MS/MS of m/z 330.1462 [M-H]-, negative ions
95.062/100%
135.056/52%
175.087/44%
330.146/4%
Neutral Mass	331.1532
Candidate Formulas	C17H21N3O4 (+0.8 ppm), C12H24F3N3O2S (-2.0 ppm), C15H26NO5P (-4.2 ppm), C12H21F4N3O3 (+4.7 ppm); 44 CHNOPSFCl formulas within 10 ppm
Formula	C17H21N3O4
Precursor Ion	C17H20N3O4-
Fragments	175.087 C10H11N2O-; 95.062 C5H7N2-
Smiles	Cc1cc(C)n(Cc2ccc(C(=O)NC3(CC(=O)O)CCC3)o2)n1
Instrument	Bruker timsTOF Pro 2
Collision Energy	40 eV
Ccs	185.8
